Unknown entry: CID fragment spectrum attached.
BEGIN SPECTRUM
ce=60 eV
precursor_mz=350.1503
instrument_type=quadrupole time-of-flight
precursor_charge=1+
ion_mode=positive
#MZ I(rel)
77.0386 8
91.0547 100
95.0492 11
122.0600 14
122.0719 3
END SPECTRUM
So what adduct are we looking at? [M+H]+
What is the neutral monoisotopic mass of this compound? 349.1426
What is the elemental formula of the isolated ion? C20H20N3O3+
Major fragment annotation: 122.0600 C7H8NO+, 95.0492 C6H7O+, 91.0547 C7H7+, 77.0386 C6H5+
How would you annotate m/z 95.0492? C6H7O+
Fragment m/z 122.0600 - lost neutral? C13H12N2O2
Can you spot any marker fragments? 91.0547 = benzyl/tropylium, 77.0386 = phenyl
What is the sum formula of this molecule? C20H19N3O3
Rings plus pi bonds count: 13
Functional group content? amide, benzene ring
Assigned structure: Cn1nc(C(=O)NCc2ccc(OCc3ccccc3)cc2)ccc1=O
Identity: N-{[4-(benzyloxy)phenyl]methyl}-1-methyl-6-oxo-1,6-dihydropyridazine-3-carboxamide
